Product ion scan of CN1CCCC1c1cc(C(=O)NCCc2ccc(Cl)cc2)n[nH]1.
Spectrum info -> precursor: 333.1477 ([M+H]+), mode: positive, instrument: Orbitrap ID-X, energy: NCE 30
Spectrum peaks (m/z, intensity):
84.0804 27 "C5H10N+"
121.0757 9 "C7H9N2+"
131.0849 4
139.0306 7 "C8H8Cl+"
147.0551 15 "C8H7N2O+"
165.0655 60
178.0975 32 "C9H12N3O+"
196.1078 100
220.1333 5
302.1054 8 "C16H17ClN3O+"
333.1479 27 "C17H22ClN4O+"
